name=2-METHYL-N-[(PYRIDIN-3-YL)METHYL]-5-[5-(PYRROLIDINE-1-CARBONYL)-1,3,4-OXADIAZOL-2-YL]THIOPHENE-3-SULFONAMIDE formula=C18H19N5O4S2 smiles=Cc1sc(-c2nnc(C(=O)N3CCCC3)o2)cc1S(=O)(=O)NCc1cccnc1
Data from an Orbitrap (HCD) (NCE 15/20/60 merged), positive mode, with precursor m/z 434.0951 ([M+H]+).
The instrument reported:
434.0948:999[C18H20N5O4S2+] 98.0596:490[C5H8NO+] 55.0539:385[C4H7+] 205.0969:41 294.0366:35 56.0128:31[C2H2NO+] 107.0599:29[C6H7N2+] 70.0647:28[C4H8N+] 108.0678:24[C6H8N2+]
